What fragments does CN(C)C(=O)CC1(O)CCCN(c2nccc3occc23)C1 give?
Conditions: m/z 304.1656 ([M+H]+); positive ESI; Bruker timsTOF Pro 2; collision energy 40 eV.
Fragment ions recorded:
x:118.030, ab:2 / x:134.048, ab:3 / x:135.056, ab:5 / x:147.056, ab:29 / x:152.108, ab:3 / x:185.072, ab:3 / x:199.087, ab:3 / x:213.067, ab:7 / x:213.103, ab:100 / x:217.098, ab:15 / x:241.098, ab:8 / x:286.156, ab:4
CCS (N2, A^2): 165.4
